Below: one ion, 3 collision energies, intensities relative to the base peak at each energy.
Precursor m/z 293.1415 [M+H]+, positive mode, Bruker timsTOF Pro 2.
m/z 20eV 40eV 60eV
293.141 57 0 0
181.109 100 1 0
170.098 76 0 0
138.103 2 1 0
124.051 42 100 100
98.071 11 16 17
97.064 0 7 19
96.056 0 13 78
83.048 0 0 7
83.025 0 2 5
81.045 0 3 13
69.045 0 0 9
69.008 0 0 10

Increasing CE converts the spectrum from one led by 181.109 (C8H13N4O+) to one led by 124.051 (C5H6N3O+).
{"formula": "C14H17FN4O2", "smiles": "CC(CNC(=O)Nc1ccn(C)n1)Oc1ccccc1F", "name": "1-[2-(2-fluorophenoxy)propyl]-3-(1-methyl-1H-pyrazol-3-yl)urea"}
